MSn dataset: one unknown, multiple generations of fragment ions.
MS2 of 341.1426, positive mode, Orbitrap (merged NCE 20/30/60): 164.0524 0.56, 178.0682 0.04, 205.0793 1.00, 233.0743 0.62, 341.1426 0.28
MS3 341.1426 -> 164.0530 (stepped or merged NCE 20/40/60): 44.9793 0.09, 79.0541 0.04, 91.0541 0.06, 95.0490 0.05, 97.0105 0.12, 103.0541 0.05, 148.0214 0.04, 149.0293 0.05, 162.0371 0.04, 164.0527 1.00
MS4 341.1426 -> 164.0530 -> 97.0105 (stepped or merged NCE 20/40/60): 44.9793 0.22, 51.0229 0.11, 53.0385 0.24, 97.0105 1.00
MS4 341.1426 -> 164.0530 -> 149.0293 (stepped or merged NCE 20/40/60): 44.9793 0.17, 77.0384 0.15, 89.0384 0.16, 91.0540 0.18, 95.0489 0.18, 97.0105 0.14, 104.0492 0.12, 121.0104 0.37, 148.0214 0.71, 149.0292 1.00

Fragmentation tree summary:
C18H21N4OS+ -(C9H11N3O)-> C9H10NS+ -(CH3)-> C8H7NS+
Which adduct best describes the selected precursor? [M+H]+. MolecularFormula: C18H20N4OS. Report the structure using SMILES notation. c1ccc(CNC(=O)CN(C)c2nc3c(C)ccc(C)c3s2)cn1.
